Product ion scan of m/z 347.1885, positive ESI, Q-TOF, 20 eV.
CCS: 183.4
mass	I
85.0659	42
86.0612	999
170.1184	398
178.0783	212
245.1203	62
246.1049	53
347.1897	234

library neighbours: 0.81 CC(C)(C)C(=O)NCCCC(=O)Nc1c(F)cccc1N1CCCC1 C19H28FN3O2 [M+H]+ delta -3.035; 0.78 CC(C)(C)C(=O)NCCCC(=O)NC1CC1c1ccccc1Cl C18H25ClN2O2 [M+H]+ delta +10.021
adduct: [M+H]+
formula: C18H23FN4O2
precursor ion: C18H24FN4O2+
fragments: 246.1049 C13H13FN3O+, 245.1203 C13H14FN4+, 178.0783 C9H9FN3+, 170.1184 C9H16NO2+, 86.0612 C4H8NO+, 85.0659 C5H9O+
smiles: CC(C)(C)C(=O)NCCCC(=O)Nc1cc(F)ccc1-n1cccn1
